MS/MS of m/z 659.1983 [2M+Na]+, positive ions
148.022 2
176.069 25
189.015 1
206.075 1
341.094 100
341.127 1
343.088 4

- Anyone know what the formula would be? C16H18N2O3S
- Annotation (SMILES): C1CCC(=O)N(CC(=O)OCc2nc3ccccc3s2)CC1
- Instrument: Bruker timsTOF Pro 2
- Energy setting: 60 eV
- Collision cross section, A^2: 238.4
